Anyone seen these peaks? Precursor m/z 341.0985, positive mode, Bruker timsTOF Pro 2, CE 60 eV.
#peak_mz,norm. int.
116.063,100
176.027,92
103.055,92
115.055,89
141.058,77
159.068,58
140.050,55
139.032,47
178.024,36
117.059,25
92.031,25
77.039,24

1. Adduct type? [M+H]+
2. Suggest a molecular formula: C15H15ClF2N4O
3. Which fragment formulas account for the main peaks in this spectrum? 77.039 C6H5+
4. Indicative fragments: 77.039 = phenyl
5. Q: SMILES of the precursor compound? O=C(Nc1cnn(CC(F)F)c1)N1CCc2cc(Cl)ccc2C1
